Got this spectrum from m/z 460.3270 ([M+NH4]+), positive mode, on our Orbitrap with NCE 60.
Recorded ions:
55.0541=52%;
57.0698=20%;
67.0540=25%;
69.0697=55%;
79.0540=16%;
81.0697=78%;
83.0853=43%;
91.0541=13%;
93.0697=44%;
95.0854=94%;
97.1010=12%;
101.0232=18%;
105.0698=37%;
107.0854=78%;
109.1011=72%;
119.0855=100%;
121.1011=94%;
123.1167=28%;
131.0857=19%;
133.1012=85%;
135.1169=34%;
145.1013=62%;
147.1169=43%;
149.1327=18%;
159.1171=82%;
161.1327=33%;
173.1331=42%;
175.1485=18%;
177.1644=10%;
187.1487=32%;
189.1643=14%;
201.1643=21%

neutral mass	442.2931
candidate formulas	C24H42O7 (+0.3 ppm), C22H44F2O4S (+0.8 ppm), C18H43N4O6P (+2.6 ppm); 31 CHNOPSFCl formulas within 5 ppm
formula	C24H42O7
precursor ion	C24H46NO7+
fragments	121.1011 C9H13+; 119.0855 C9H11+; 95.0854 C7H11+
class	Lipids and lipid-like molecules > Prenol lipids > Diterpenoids
groups	carboxylic acid; ester; alcohol
smiles	CC(CCOC(=O)CCC(=O)O)CCC1(C)C(C)CCC2(C)C1CC(O)C(O)C2(C)O
